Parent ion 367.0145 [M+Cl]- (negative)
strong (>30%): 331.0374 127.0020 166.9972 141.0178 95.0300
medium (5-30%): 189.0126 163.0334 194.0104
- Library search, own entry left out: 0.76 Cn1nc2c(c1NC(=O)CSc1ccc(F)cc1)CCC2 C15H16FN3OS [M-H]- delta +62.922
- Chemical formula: C16H13FN2OS2
- Parent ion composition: C16H13ClFN2OS2-
- Which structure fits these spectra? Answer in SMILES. Cc1nc2cc(NC(=O)CSc3ccc(F)cc3)ccc2s1
- Instrument: Orbitrap ID-X, MSn scans merged into one pseudo-MS2
- Collision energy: stepped or merged NCE 15/20/40/60
